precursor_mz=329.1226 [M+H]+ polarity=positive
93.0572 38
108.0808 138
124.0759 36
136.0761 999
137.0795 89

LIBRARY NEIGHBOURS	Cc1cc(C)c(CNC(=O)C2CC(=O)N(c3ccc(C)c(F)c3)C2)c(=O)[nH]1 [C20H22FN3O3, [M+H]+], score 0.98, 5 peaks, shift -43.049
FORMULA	C14H15F3N4O2
FRAGMENTS	136.0761 C8H10NO+; 124.0759 C7H10NO+; 108.0808 C7H10N+
SMILES	Cc1cc(C)c(CNC(=O)Cn2ccc(C(F)(F)F)n2)c(=O)[nH]1
INSTRUMENT	Bruker timsTOF Pro 2
COLLISION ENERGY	40 eV
CCS	169.9
